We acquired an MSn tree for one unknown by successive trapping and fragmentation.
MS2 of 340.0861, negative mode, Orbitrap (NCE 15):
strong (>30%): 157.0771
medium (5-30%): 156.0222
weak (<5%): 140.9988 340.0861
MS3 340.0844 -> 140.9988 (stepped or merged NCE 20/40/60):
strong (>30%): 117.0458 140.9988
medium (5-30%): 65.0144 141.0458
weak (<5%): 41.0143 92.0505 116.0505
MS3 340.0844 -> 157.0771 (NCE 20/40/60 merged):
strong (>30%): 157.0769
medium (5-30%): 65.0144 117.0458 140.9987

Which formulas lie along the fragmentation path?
C18H15ClN3O2- -(C8H6ClNO2)-> C10H9N2-
ADDUCT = [M-H]-
FORMULA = C18H16ClN3O2
CLASS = Quinolines and derivatives
SMILES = COc1ccc(Cl)cc1NC(=O)Nc1cc(C)nc2ccccc12
